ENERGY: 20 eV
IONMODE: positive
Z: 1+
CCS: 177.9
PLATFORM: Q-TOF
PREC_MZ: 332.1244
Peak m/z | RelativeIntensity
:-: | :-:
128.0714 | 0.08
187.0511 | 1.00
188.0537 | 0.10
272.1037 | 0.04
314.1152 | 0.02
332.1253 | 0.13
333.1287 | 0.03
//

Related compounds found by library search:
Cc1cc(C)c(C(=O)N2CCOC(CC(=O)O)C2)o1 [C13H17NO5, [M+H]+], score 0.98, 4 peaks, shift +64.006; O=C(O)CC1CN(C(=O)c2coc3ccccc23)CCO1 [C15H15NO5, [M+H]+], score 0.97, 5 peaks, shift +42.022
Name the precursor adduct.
[M+H]+
Provide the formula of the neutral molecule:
C16H17N3O5
Write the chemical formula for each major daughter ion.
272.1037 C14H14N3O3+, 187.0511 C10H7N2O2+, 128.0714 C6H10NO2+
Which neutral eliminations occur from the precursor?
C2H4O2 (acetic acid) to 272.1037
Structure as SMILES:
Cc1nc(-c2cccc(C(=O)N3CCOC(CC(=O)O)C3)c2)no1
